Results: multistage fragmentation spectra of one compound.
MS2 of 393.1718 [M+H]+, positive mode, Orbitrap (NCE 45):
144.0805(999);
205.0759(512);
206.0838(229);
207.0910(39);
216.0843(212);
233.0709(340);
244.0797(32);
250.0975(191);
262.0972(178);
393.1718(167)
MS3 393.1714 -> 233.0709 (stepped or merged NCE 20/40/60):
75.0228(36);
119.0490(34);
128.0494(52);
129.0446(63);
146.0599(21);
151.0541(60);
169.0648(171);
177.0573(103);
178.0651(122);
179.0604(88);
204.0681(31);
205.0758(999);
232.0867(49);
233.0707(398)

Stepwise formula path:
C25H21N4O+ -(C10H12N2)-> C15H9N2O+
{"formula": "C25H20N4O", "smiles": "O=C(NCCc1c[nH]c2ccccc12)c1cc(-c2ccncc2)nc2ccccc12"}
